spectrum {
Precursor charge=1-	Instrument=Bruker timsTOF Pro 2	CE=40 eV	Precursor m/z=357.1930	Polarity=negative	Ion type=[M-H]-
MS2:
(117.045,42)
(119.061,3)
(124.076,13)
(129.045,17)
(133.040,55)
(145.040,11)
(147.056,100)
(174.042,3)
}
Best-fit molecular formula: C19H26N4O3
Structure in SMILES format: CCCNC(=O)C1CCCN(CC(=O)N2CC(=O)Nc3ccccc32)C1
Best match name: 1-[2-oxo-2-(3-oxo-1,2,3,4-tetrahydroquinoxalin-1-yl)ethyl]-N-propylpiperidine-3-carboxamide
